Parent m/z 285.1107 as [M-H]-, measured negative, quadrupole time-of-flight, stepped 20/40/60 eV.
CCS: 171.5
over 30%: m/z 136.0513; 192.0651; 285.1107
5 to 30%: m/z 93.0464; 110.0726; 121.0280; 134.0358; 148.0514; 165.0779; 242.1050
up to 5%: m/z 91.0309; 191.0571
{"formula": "C13H14N6O2", "smiles": "CCc1cc(NC(=O)Cn2nc3ccccn3c2=O)[nH]n1", "name": "N-(3-ethyl-1H-pyrazol-5-yl)-2-{3-oxo-2H,3H-[1,2,4]triazolo[4,3-a]pyridin-2-yl}acetamide"}
